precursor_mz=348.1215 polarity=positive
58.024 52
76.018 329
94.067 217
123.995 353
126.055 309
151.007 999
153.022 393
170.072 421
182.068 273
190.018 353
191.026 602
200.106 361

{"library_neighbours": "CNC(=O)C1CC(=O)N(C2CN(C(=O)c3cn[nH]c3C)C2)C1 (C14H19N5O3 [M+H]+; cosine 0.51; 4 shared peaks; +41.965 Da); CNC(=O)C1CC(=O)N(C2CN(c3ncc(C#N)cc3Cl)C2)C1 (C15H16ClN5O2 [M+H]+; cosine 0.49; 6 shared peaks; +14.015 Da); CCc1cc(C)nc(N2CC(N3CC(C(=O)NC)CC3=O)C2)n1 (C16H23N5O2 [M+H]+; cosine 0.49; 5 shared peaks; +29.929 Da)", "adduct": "[M+H]+", "candidate_formulas": "C16H26ClNOS2 (-0.6 ppm), C11H18ClF4N5O (+1.8 ppm), C16H18ClN5O2 (-2.0 ppm), C14H23ClN3O3P (-6.7 ppm), C14H14F5N5 (-7.8 ppm); 75 CHNOPSFCl formulas within 10 ppm", "formula": "C16H18ClN5O2", "smiles": "CNC(=O)C1CC(=O)N(C2CN(c3nc(C)c(C#N)cc3Cl)C2)C1", "instrument": "Bruker timsTOF Pro 2", "collision_energy": "60 eV", "ccs": "236.6"}
